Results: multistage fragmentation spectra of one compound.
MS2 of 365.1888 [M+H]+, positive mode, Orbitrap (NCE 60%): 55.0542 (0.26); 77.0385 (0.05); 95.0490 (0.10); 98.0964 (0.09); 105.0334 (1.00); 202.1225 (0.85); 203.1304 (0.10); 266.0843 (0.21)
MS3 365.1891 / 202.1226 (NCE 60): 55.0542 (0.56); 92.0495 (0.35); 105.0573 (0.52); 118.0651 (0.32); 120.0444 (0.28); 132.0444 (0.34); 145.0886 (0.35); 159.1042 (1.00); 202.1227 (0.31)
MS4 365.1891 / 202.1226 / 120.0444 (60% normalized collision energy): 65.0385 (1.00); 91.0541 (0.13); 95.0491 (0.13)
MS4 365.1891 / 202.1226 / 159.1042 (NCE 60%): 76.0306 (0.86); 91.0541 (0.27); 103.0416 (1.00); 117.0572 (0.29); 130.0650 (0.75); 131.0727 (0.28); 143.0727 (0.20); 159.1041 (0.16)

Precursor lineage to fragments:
C19H29N2O3S+, minus C6H13NO2S gives C13H16NO+, minus C6H10 gives C7H6NO+
C19H29N2O3S+, minus C6H13NO2S gives C13H16NO+, minus C2H3O gives C11H13N+
formula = C19H28N2O3S
class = Benzenoids > Benzene and substituted derivatives > Benzoyl derivatives
smiles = CC1CCCCN1C(=O)c1ccc(S(=O)(=O)N2CCCCC2C)cc1
